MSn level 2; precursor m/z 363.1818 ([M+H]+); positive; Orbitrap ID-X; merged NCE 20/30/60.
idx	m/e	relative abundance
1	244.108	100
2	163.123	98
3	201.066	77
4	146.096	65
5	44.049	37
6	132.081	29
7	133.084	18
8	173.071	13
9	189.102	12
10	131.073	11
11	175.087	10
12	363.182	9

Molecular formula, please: C21H22N4O2. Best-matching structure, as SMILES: c12ccccc1N(CCNC(=O)Nc1ccc3ccc(=O)n(C)c3c1)CC2.
